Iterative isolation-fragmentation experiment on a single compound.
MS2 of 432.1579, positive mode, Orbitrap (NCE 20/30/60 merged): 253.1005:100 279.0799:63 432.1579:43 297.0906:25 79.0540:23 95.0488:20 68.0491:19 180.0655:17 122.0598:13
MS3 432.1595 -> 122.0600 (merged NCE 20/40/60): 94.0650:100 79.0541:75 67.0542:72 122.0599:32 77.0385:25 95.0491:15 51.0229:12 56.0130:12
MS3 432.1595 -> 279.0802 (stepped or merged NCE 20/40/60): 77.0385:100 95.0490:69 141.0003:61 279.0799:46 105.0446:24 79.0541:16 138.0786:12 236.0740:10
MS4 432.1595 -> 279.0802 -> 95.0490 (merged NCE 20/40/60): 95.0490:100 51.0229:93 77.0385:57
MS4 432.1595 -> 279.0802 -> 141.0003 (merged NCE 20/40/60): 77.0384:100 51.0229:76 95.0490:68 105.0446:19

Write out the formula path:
C21H26N3O5S+ -(C14H18N2O4S)-> C7H8NO+
Adduct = [M+H]+
Formula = C21H25N3O5S
Smiles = COc1cc(NC(=O)N2CC3CC2CC3NS(=O)(=O)c2ccccc2)cc(OC)c1
